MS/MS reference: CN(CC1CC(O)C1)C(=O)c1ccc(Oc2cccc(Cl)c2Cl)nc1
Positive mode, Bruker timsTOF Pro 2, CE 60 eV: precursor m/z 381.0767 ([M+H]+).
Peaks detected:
(267.9934 8) (C12H8Cl2NO2+), (265.9780 12) (C12H6Cl2NO2+), (238.9901 17), (237.9829 20) (C11H6Cl2NO+), (232.0165 12) (C12H7ClNO2+), (203.0139 100), (175.0192 12), (171.9720 12)
